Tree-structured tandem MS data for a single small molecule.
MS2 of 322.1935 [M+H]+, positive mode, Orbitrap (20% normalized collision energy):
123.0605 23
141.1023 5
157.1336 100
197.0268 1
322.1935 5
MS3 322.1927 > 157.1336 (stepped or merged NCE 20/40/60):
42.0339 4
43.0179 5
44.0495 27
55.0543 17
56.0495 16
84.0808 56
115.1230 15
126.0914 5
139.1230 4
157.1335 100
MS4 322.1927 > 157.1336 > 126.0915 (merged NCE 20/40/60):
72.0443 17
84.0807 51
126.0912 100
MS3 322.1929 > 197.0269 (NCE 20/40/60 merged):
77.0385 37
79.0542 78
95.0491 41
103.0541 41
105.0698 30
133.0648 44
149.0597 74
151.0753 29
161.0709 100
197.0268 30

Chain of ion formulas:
C17H25FN3O2+ -(C9H8FNO)-> C8H17N2O+ -(CH5N)-> C7H12NO+
FORMULA: C17H24FN3O2
SMILES: CC(=O)N1CCC(CN(C)C(=O)NCc2ccc(F)c(C)c2)C1
